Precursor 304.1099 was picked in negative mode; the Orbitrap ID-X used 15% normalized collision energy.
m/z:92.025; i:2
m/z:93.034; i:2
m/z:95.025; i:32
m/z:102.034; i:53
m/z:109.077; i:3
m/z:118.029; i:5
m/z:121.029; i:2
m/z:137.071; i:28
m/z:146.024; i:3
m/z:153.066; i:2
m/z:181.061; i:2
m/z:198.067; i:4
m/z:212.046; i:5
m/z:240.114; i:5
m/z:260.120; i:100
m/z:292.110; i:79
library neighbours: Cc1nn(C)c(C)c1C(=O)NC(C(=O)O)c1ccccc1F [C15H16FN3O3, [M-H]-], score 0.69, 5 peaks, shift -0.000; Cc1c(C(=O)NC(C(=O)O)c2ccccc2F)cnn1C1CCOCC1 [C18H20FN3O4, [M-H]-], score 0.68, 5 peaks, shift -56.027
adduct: [M-H]-
candidate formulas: C15H16FN3O3 (-1.3 ppm), C11H20F4NO2P (+1.3 ppm), C16H20NO3P (-3.0 ppm), C10H19N5O4S (+4.6 ppm); 20 CHNOPSFCl formulas within 5 ppm
formula: C15H16FN3O3
fragments: 292.110 C14H15FN3O3-; 260.120 C14H15FN3O-; 240.114 C14H14N3O-; 212.046 C11H6N3O2-; 137.071 C7H9N2O-; 118.029 C7H4NO-; 102.034 C7H4N-; 95.025 C4H3N2O-
smiles: CC(C)n1ccc(C(=O)NC(C(=O)O)c2ccccc2F)n1
